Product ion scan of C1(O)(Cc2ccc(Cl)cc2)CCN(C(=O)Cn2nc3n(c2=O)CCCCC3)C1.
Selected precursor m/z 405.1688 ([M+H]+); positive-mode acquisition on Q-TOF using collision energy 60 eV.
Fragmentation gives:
96.081 | 442
125.016 | 123
166.098 | 999
CCS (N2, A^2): 200.7
